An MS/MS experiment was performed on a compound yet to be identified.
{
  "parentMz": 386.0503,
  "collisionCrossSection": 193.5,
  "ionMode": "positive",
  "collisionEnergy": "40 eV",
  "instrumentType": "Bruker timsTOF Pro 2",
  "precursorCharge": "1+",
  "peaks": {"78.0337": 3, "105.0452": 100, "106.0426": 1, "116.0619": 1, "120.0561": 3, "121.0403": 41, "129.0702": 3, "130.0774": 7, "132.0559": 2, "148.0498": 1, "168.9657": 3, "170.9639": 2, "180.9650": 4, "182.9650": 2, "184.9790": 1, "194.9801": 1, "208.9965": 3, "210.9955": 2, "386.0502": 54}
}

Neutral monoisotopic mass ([M+H]+): 386.0503 - 1.0073 = 385.0430 Da
Elemental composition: C18H16BrN3O2, +1.1 ppm, RDBE 12.
Key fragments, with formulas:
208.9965 C10H10Br+, loss of C8H7N3O2
180.9650 C8H6Br+, loss of C10H11N3O2
168.9657 C7H6Br+, loss of C11H11N3O2
130.0774 C10H10+, loss of C8H7BrN3O2
121.0403 C6H5N2O+, loss of C12H12BrNO
105.0452 C6H5N2+, loss of C12H12BrNO2
Our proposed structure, Brc1ccc(C2(c3nc(-c4cccnc4)no3)CCOCC2)cc1, matches the formula C18H16BrN3O2.
